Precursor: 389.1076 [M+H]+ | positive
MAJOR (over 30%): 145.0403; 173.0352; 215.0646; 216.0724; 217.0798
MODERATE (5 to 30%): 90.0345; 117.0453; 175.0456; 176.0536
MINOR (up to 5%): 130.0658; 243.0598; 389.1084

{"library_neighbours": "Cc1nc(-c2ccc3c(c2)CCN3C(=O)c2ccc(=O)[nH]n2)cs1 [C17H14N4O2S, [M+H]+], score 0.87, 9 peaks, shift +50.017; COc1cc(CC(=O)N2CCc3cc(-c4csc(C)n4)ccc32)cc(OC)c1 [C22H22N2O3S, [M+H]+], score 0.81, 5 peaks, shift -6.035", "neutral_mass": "388.0994", "candidate_formulas": "C19H23Cl2FO3 (-1.3 ppm), C21H16N4O2S (+2.4 ppm), C17H19ClF6O (-6.5 ppm); 173 CHNOPSFCl formulas within 10 ppm", "formula": "C21H16N4O2S", "smiles": "Cc1nc(-c2ccc3c(c2)CCN3C(=O)c2n[nH]c(=O)c3ccccc23)cs1", "instrument": "Bruker timsTOF Pro 2", "collision_energy": "40 eV", "ccs": "202.7"}
